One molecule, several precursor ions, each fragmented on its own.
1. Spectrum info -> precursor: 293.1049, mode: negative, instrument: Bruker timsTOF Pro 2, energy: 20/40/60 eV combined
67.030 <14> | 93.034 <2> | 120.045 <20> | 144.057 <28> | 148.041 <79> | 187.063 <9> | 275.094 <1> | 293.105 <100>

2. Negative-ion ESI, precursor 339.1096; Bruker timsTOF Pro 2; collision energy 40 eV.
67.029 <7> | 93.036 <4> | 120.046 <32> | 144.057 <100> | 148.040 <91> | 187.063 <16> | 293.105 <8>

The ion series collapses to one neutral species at 294.1122 from 293.1049 as [M-H]-, 294.1114 from 339.1096 as [M+HCOO]-.
FORMULA	C16H14N4O2
FRAGMENTS	from the [M+HCOO]- precursor, 293.105 C16H13N4O2-, 187.063 C9H7N4O-, 148.040 C8H6NO2-, 144.057 C8H6N3-, 120.046 C7H6NO-
SMILES	O=C(NCc1cccc(O)c1)c1ccc(-n2cccn2)nc1
